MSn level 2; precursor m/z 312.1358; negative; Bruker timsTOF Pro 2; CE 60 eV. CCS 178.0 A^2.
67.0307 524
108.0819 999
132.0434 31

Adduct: [M-H]-
Formula: C17H19N3O3
Fragments: 108.0819 C7H10N-, 67.0307 C3H3N2-
Groups: carboxylic acid, amide, benzene ring, pyrazole
Smiles: O=C(O)Cc1cccc(NC(=O)c2ccnn2CC2CCC2)c1
Name: 2-{3-[1-(cyclobutylmethyl)-1H-pyrazole-5-amido]phenyl}acetic acid
